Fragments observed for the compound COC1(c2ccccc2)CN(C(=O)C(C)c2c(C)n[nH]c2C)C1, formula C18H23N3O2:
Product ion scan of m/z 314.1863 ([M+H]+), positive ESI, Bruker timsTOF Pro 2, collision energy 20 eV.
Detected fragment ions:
strong (>30%): 123.0923 [C7H11N2+] 314.1871 [C18H24N3O2+]
medium (5-30%): 132.0813 [C9H10N+] 151.0871 [C8H11N2O+] 282.1609 [C17H20N3O+]
weak (<5%): 180.1141 [C9H14N3O+]
Collision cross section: 185.3
